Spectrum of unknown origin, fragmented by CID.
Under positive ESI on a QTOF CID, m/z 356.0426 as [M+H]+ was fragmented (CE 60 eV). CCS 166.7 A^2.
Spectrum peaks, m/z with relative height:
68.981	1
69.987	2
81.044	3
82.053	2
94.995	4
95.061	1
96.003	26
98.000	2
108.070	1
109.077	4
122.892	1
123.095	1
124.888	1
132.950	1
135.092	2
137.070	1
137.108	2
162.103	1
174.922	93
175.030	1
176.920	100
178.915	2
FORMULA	C14H18BrN3OS
SMILES	CCn1ccnc1C1OCCC1NCc1sccc1Br
